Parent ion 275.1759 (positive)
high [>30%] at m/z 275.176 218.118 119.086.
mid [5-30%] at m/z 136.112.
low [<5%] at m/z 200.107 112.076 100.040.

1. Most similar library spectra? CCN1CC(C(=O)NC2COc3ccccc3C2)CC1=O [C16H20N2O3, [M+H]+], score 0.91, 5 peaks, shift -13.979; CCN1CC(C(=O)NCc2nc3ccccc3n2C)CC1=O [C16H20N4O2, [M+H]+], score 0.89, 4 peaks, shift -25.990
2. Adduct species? [M+H]+
3. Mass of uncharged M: 274.1681
4. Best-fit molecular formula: C16H22N2O2
5. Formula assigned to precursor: C16H23N2O2+
6. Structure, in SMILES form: CCN1CC(C(=O)NCCc2cccc(C)c2)CC1=O
7. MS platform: Bruker timsTOF Pro 2
8. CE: 20 eV
9. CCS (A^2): 159.9
